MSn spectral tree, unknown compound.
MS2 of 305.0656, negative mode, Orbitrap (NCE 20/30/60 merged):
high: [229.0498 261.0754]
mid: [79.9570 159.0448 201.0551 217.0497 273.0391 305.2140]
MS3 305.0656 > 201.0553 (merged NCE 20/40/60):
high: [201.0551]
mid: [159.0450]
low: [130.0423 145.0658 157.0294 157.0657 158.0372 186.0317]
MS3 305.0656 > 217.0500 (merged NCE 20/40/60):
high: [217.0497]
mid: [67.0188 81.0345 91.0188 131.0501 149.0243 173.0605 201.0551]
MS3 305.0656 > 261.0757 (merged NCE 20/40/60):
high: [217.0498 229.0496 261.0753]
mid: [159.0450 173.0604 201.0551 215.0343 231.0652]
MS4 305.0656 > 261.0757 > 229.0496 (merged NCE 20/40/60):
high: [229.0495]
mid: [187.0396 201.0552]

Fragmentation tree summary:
C15H13O7- -(C3H4O4)-> C12H9O3-
C15H13O7- -(C3H4O3)-> C12H9O4-
C15H13O7- -(CO2)-> C14H13O5- -(CH4O)-> C13H9O4-
1. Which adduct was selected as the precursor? [M-H]-
2. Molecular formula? C15H14O7
3. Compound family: Phenylpropanoids and polyketides > Isocoumarins and derivatives
4. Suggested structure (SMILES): COC(C=Cc1c(O)cc2cc(C)oc(=O)c2c1O)C(=O)O
